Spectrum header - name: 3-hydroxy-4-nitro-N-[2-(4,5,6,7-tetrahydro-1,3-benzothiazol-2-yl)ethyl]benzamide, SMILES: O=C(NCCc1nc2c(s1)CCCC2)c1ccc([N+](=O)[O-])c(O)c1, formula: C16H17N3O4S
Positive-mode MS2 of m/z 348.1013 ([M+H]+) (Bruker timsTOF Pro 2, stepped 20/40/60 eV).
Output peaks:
(77.0391; 3) = C6H5+ / (79.0547; 6) = C6H7+ / (113.0426; 3) / (138.0380; 13) = C7H8NS+ / (166.0693; 100) = C9H12NS+ / (168.0659; 5) / (348.1020; 39) = C16H18N3O4S+
CCS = 184.6
